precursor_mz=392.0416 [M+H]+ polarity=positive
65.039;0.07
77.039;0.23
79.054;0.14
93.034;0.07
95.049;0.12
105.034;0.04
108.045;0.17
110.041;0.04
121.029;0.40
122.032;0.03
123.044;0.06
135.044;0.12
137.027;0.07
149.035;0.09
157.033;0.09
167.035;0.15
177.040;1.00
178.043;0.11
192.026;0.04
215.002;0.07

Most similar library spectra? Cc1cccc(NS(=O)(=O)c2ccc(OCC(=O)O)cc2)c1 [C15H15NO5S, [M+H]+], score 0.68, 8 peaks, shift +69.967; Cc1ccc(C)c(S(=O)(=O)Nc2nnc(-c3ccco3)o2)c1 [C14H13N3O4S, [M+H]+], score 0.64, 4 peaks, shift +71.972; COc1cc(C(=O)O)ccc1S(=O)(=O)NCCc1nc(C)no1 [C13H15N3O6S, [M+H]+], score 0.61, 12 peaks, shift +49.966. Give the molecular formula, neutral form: C15H12F3NO6S. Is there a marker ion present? 135.044 = methylenedioxybenzyl or methoxybenzoyl; 105.034 = benzoyl; 77.039 = phenyl. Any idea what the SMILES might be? COc1ccc(C(=O)O)cc1S(=O)(=O)Nc1ccccc1OC(F)(F)F. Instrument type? Bruker timsTOF Pro 2. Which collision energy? 40 eV. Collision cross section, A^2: 188.8.
